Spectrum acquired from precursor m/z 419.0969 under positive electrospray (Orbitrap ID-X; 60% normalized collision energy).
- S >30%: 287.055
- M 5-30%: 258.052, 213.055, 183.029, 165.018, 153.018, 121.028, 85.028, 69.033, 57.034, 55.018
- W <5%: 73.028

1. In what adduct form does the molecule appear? [M+H]+
2. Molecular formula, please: C20H18O10
3. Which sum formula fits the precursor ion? C20H19O10+
4. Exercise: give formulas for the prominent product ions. 287.055 C15H11O6+, 258.052 C14H10O5+, 165.018 C8H5O4+, 153.018 C7H5O4+, 85.028 C4H5O2+, 69.033 C4H5O+, 57.034 C3H5O+, 55.018 C3H3O+
5. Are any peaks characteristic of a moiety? 153.018 = flavonoid A-ring RDA ion (1,3A+)
6. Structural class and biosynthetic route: Shikimates and Phenylpropanoids; Flavonoids; Flavonols
7. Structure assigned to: Juglanin
8. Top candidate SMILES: OCC1OC(Oc2c(-c3ccc(O)cc3)oc3cc(O)cc(O)c3c2=O)C(O)C1O
9. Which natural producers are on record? Rosa gallica, Polygonum aviculare, Phlebodium decumanum, Rosa rugosa and 23 more
